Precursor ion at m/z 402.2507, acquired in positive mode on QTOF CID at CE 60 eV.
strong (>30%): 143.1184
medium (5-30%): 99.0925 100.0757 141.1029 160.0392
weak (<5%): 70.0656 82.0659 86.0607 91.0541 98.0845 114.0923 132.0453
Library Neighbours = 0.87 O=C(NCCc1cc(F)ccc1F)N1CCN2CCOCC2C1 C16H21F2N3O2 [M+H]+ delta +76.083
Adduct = [M+H]+
Candidate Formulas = C21H31N5O3 (+1.8 ppm), C12H36N9O2PS (-4.0 ppm), C18H37F2NO4S (+5.7 ppm), C19H30F3N5O (+7.9 ppm); 46 CHNOPSFCl formulas within 10 ppm
Formula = C21H31N5O3
Precursor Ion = C21H32N5O3+
Fragments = 160.0392 C9H6NO2+, 143.1184 C7H15N2O+, 141.1029 C7H13N2O+, 100.0757 C5H10NO+, 99.0925 C5H11N2+
Smiles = CN1CCN(C(=O)c2ccc(CNC(=O)N3CCN4CCOCC4C3)cc2)CC1
